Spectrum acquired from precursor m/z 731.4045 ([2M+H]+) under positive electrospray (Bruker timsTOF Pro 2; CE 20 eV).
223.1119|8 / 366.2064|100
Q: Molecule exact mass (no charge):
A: 365.1991
Q: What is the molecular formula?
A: C23H27NO3
Q: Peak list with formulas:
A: 366.2064 C23H28NO3+, 223.1119 C16H15O+
Q: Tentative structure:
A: O=C(NCc1ccc(-c2ccc3c(c2)CCCO3)cc1)C1CCC(O)CC1
